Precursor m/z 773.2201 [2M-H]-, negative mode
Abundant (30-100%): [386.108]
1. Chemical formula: C20H21NO5S
2. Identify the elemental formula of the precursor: C40H41N2O10S2-
3. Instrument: Bruker timsTOF Pro 2
4. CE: 20 eV
5. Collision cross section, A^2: 259.2
